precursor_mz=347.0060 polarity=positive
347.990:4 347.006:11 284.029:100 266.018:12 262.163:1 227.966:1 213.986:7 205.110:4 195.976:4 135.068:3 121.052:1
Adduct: [M+H]+
Neutral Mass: 345.9987
Formula: C12H15BrN2O3S
Fragments: 266.018 C12H13BrNO+, 195.976 C8H7BrN+
Rdbe: 6
Smiles: CC(C)C(=O)N1CCc2cc(Br)c(S(N)(=O)=O)cc21
Instrument: Orbitrap ID-X
Collision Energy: NCE 20
